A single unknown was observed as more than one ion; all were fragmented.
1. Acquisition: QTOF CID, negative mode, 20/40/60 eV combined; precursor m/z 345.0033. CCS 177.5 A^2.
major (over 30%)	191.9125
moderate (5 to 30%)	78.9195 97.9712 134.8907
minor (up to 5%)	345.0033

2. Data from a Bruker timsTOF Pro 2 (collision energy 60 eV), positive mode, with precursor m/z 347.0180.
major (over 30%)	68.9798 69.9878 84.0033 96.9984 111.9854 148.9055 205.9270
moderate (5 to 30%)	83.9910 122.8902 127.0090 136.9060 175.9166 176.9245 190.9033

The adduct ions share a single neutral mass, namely 346.0106 from 345.0033 as [M-H]-, 346.0107 from 347.0180 as [M+H]+.
FORMULA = C11H15BrN4O2S
FRAGMENTS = from the [M+H]+ precursor, 205.9270 C5H5BrNOS+; 176.9245 C4H4BrNS+; 175.9166 C4H3BrNS+; 111.9854 C4H2NOS+; 96.9984 C4H3NS+
SMILES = CCCCc1nnc(NCc2snc(OC)c2Br)o1
